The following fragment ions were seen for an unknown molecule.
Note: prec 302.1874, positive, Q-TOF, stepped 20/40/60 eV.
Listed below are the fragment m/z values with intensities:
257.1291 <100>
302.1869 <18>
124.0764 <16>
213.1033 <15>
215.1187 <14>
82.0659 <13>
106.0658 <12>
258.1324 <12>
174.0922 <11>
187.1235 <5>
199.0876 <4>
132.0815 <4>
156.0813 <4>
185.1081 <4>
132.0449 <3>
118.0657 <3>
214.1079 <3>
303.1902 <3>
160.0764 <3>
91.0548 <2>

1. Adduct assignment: [M+H]+
2. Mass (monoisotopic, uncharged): 301.1790
3. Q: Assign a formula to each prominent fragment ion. 257.1291 C15H17N2O2+, 215.1187 C13H15N2O+, 213.1033 C13H13N2O+, 187.1235 C12H15N2+, 174.0922 C11H12NO+, 124.0764 C7H10NO+, 106.0658 C7H8N+, 82.0659 C5H8N+
4. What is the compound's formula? C17H23N3O2
5. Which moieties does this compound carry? amide, secondary amine, benzene ring
6. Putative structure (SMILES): CCNCc1ccccc1NC(=O)C(C)c1c(C)noc1C
